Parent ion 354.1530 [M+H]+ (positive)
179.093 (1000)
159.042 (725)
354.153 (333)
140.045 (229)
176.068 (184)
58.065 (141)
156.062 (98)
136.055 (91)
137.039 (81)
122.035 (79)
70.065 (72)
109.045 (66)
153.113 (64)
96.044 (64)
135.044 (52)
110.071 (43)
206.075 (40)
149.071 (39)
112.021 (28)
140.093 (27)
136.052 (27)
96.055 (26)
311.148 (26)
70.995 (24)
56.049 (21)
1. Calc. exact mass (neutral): 353.1463
2. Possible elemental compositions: C16H18F3N5O (-1.8 ppm), C12H25FN5O2PS (+1.9 ppm), C13H28ClN5S2 (-4.9 ppm), C13H19F4N5O2 (-5.0 ppm); 29 CHNOPSFCl formulas within 5 ppm
3. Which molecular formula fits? C16H18F3N5O
4. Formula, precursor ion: C16H19F3N5O+
5. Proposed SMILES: CN1CCn2nc(NC(=O)NCc3ccccc3C(F)(F)F)cc2C1
6. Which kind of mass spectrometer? Orbitrap ID-X
7. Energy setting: stepped or merged NCE 20/30/60
